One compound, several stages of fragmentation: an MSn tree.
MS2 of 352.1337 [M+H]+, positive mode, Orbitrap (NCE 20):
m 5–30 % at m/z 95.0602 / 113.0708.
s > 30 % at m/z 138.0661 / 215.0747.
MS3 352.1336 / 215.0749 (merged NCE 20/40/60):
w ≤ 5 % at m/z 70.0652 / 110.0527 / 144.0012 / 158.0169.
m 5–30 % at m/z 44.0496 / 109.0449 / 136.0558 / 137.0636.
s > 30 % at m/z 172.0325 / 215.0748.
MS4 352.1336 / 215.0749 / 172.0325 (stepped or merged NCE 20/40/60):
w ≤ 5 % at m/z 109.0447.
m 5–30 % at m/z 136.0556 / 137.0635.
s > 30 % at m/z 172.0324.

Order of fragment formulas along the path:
C16H20ClFN5O+, minus C6H7N3O gives C10H13ClFN2+, minus C2H5N gives C8H8ClFN+
1. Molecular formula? C16H19ClFN5O
2. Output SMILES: Cc1cc(CNC(=O)N2CCN(c3ccc(F)cc3Cl)CC2)n[nH]1
